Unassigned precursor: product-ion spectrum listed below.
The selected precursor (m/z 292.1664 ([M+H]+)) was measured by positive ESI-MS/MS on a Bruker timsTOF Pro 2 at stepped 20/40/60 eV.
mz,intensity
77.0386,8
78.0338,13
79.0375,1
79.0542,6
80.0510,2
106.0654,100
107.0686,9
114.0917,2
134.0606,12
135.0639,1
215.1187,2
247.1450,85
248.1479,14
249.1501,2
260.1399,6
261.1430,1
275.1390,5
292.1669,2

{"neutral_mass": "291.1583", "precursor_ion": "C15H22N3O3+", "fragments": "247.1450 C14H19N2O2+; 106.0654 C7H8N+; 78.0338 C5H4N+", "neutral_losses": "CH3NO (formamide (or NH3 + CO)) to 247.1450", "formula": "C15H21N3O3", "rdbe": "7", "groups": "amide; methoxy; pyridine; pyrrolidine", "smiles": "CCc1cccnc1C(=O)N1CCCC1(COC)C(N)=O"}
